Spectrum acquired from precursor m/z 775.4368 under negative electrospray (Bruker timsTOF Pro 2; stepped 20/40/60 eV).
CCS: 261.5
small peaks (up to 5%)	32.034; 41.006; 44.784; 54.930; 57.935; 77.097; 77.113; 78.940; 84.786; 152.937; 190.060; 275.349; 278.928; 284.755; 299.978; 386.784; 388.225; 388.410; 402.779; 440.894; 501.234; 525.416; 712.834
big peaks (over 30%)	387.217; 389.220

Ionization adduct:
[2M-H]-
So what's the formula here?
C19H28N6O3
Detected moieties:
lactam, pyrazole, pyrimidine
Deduced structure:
Cn1cc(C2C(CNc3cc(=O)n(C)c(=O)n3C)CC(=O)N2C(C)(C)C)cn1
